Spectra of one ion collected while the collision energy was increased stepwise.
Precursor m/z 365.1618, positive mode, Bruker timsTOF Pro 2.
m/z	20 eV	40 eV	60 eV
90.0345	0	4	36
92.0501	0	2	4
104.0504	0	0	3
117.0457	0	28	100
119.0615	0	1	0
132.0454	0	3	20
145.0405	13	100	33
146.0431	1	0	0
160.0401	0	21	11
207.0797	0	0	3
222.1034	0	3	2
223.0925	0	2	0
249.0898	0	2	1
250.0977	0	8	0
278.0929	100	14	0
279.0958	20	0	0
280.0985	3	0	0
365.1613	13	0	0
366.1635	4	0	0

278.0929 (C16H12N3O2+) rules the low-energy spectrum, and 117.0457 (C7H5N2+) rules the high-energy one.
1. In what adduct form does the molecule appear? [M+H]+
2. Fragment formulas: 278.0929 C16H12N3O2+; 160.0401 C9H6NO2+; 145.0405 C8H5N2O+; 132.0454 C8H6NO+; 117.0457 C7H5N2+
3. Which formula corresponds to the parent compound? C20H20N4O3
4. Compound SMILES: Cc1ccc(NC(=O)c2ncc3ccccn23)cc1C(=O)N1CCOCC1
5. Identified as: N-[4-methyl-3-(morpholine-4-carbonyl)phenyl]imidazo[1,5-a]pyridine-3-carboxamide
